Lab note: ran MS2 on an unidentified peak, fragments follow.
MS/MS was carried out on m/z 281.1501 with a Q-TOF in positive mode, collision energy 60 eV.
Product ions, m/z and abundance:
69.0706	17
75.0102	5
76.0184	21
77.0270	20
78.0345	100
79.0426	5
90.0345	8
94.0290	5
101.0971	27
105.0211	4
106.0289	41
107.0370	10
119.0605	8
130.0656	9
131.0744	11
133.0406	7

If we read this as [M+H]+, the neutral should be 281.1501 - 1.0073 = 280.1428 Da.
Candidates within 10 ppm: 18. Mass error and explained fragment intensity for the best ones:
C14H20N2O4 +1.8 ppm, 100%
C15H16N6 -2.9 ppm, 100%
C15H21FN2S +6.7 ppm, 68%
C12H17FN6O -7.0 ppm, 100%
C14H21ClN4 -9.5 ppm, 100%
The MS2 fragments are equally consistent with C14H20N2O4 and with C15H16N6; C14H20N2O4 is the formula (+1.8 ppm, RDBE 6).
Annotated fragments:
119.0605 C7H7N2+, loss of C7H14O4
107.0370 C6H5NO+, loss of C8H16NO3
106.0289 C6H4NO+, loss of C8H17NO3
101.0971 C6H13O+, loss of C8H8N2O3
90.0345 C6H4N+, loss of C8H17NO4
78.0345 C5H4N+, loss of C9H17NO4
77.0270 C5H3N+, loss of C9H18NO4
76.0184 C5H2N+, loss of C9H19NO4
69.0706 C5H9+, loss of C9H12N2O4
Proposed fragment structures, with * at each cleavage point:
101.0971 *C(OC)C(C)(C)C
78.0345 *c1ccnc(*)c1
77.0270 *c1ccnc(*)c1
76.0184 *c1ccnc(*)c1
Answer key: 4-[(2-methoxy-3,3-dimethylbutyl)carbamoyl]pyridine-2-carboxylic acid (C14H20N2O4); SMILES COC(CNC(=O)c1ccnc(C(=O)O)c1)C(C)(C)C
